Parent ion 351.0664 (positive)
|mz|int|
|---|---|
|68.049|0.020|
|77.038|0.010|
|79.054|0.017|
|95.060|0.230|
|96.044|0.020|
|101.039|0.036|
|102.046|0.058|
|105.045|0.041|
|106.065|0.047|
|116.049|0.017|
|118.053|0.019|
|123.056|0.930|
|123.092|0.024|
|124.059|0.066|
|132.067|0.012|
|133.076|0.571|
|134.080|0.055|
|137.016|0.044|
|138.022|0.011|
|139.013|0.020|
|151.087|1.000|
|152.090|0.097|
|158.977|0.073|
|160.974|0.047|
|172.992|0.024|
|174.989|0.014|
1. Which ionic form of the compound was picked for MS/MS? [M+H]+
2. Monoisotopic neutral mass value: 350.0589
3. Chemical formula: C17H16Cl2N2O2
4. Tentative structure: C1CCc2cc[nH]c(=O)c2N1C(=O)CCc1ccc(Cl)cc1Cl
5. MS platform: Bruker timsTOF Pro 2
6. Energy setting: 60 eV
7. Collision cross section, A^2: 175.3
